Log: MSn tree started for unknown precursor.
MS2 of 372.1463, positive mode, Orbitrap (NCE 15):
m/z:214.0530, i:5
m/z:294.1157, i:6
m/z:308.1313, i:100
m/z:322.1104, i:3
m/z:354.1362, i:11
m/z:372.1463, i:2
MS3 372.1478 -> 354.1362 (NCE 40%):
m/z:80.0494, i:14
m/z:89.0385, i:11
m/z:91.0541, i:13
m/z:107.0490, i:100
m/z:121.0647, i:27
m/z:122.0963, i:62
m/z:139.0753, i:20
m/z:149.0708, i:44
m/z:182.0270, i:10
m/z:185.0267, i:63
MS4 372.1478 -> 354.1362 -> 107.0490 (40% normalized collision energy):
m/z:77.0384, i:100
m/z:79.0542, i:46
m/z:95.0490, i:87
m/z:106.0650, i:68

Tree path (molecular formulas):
C17H26NO6S+ -(H2O)-> C17H24NO5S+ -(C10H17NO4S)-> C7H7O+
Question: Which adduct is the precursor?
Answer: [M+H]+
Question: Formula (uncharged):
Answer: C17H25NO6S
Question: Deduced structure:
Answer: COCc1cccc(S(=O)(=O)N2CCC(O)(C(C)(C)C(=O)O)CC2)c1
Question: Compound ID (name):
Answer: 2-{4-hydroxy-1-[3-(methoxymethyl)benzenesulfonyl]piperidin-4-yl}-2-methylpropanoic acid
